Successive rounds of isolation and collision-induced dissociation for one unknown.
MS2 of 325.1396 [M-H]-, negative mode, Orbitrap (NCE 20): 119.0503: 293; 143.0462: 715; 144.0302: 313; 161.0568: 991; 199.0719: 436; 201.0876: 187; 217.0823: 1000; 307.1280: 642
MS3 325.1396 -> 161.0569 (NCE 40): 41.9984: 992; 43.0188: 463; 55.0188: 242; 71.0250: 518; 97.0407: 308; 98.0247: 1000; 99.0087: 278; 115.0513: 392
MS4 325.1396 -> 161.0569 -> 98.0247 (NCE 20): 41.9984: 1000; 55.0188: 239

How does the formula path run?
C15H21N2O6- -(C10H12O2)-> C5H9N2O4- -(CH5NO2)-> C4H4NO2-
Question: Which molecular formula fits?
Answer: C15H22N2O6
Question: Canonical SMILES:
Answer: CC(NC(=O)C(N)CC(O)C(=O)O)C(O)C12CC1CC=CC2=O
